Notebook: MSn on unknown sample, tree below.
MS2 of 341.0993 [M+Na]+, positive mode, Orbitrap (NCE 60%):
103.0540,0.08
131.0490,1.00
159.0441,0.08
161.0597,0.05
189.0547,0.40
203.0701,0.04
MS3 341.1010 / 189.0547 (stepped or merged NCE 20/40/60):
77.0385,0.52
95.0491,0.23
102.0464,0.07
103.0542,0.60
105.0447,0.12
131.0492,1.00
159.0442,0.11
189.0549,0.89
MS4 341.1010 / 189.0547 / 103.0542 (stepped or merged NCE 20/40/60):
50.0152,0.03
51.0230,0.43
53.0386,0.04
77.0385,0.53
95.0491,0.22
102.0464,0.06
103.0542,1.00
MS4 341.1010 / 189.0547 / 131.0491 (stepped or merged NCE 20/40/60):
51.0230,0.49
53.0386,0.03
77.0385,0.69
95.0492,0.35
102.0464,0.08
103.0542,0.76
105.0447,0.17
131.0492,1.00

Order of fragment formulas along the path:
C17H18NaO6+, minus C6H9NaO3 gives C11H9O3+, minus C3H2O3 gives C8H7+
C17H18NaO6+, minus C6H9NaO3 gives C11H9O3+, minus C2H2O2 gives C9H7O+
formula	C17H18O6
smiles	O=c1ccc2ccc(OC)c(C(OC(C)=O)C(=O)C(C)C)c2o1
name	Hainanmurpanin
main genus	Murraya
